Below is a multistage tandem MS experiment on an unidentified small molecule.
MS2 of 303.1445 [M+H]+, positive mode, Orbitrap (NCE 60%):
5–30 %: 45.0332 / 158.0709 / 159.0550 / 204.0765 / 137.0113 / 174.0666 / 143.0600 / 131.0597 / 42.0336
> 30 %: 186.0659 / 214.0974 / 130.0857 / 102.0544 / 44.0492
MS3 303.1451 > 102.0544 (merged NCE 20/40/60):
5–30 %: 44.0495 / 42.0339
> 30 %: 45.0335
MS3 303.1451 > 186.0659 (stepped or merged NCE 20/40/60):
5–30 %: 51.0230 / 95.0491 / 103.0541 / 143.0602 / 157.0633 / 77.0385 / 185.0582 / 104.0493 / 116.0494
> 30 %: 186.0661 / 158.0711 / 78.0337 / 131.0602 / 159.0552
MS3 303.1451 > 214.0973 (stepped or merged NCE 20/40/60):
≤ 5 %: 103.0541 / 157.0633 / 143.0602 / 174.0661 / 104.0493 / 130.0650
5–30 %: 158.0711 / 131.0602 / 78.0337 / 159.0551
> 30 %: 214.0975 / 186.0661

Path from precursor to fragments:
C15H19N4O3+ -(C11H11N3O)-> C4H8NO2+
C15H19N4O3+ -(C5H11NO2)-> C10H8N3O+
C15H19N4O3+ -(C3H7NO2)-> C12H12N3O+
- So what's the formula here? C15H18N4O3
- SMILES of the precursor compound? COCC(=O)NCCCn1nc(-c2cccnc2)ccc1=O
